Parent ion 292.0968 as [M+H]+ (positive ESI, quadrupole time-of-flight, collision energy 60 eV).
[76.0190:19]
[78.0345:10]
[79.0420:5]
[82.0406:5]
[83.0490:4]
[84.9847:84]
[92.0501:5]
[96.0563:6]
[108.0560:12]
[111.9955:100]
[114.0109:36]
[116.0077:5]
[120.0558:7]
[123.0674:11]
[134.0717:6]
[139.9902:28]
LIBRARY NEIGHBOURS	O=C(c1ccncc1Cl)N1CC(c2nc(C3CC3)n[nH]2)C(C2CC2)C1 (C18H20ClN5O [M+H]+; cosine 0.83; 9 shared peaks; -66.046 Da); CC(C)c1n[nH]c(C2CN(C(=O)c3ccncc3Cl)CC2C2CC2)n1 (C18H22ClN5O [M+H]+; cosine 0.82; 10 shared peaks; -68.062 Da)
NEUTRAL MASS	291.0887
FORMULA	C13H14ClN5O
PRECURSOR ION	C13H15ClN5O+
RDBE	9
SMILES	O=C(c1ccncc1Cl)N1CCCCC1c1nc[nH]n1
NAME	3-chloro-4-[2-(1H-1,2,4-triazol-3-yl)piperidine-1-carbonyl]pyridine
